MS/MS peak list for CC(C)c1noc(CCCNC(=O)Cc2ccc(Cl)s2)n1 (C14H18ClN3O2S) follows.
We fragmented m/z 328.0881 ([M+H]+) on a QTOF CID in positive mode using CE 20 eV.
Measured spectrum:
mzs = np.array([86.061, 111.056, 130.972, 153.103, 170.130, 292.112, 310.078, 328.089])
intensities = np.array([37, 14, 26, 24, 34, 5, 9, 100])
assignment = ["C4H8NO+", "C5H7N2O+", "C5H4ClS+", "C8H13N2O+", "C8H16N3O+", "C14H18N3O2S+", "C14H17ClN3OS+", "C14H19ClN3O2S+"]
